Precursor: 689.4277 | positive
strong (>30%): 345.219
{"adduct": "[2M+H]+", "formula": "C20H28N2O3", "fragments": "345.219 C20H29N2O3+", "instrument": "Bruker timsTOF Pro 2", "collision_energy": "20 eV", "ccs": "288.7"}
